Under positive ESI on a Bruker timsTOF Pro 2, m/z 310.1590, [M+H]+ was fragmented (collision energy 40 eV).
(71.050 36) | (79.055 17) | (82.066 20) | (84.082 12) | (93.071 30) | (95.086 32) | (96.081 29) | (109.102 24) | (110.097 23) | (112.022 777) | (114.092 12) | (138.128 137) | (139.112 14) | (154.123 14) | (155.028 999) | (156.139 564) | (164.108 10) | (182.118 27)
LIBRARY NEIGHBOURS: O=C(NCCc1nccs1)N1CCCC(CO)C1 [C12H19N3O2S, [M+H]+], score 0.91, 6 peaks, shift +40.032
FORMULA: C15H23N3O2S
PRECURSOR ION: C15H24N3O2S+
GROUPS: urea, piperidine, thiazole
SMILES: C1(C2CCN(C(=O)NCCc3nccs3)CC2)CCCO1
